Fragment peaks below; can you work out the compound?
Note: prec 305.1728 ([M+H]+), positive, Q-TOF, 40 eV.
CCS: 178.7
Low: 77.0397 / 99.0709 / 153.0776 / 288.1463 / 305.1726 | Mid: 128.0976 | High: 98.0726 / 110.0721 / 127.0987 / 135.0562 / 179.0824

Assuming [M+H]+, subtracting the adduct gives 305.1728 - 1.0073 = 304.1655 Da for the neutral.
Elemental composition C14H20N6O2 (+2.5 ppm, RDBE 8), picked from 23 formulas within 10 ppm.
How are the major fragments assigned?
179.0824 C9H11N2O2+, loss of C5H10N4
135.0562 C7H7N2O+, loss of C7H14N4O
127.0987 C5H11N4+, loss of C9H10N2O2
110.0721 C5H8N3+, loss of C9H13N3O2
98.0726 C4H8N3+, loss of C10H13N3O2
Substructures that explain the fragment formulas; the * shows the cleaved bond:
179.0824 *C(=O)c1n[nH]c2c1CC(C)OC2C
127.0987 *NCc1nnc(C)n1C
110.0721 *Cc1nnc(C)n1C
98.0726 *c1nnc(C)n1C
Conclusion: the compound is Cc1nnc(CNC(=O)c2n[nH]c3c2CC(C)OC3C)n1C, formula C14H20N6O2.
Stereochemistry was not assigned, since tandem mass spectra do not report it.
